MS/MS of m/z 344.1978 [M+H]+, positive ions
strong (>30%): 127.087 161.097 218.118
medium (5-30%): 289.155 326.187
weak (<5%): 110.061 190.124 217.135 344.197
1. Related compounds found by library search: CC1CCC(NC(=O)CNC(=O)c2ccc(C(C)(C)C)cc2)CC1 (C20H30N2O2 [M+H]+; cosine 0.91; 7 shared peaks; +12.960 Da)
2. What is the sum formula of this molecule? C19H25N3O3
3. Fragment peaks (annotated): 326.187 C19H24N3O2+; 289.155 C16H21N2O3+; 218.118 C13H16NO2+; 190.124 C12H16NO+; 161.097 C11H13O+; 127.087 C6H11N2O+
4. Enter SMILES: C#CCNC(=O)CCNC(=O)CNC(=O)c1ccc(C(C)(C)C)cc1
5. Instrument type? Bruker timsTOF Pro 2
6. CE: 20 eV
7. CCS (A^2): 200.1
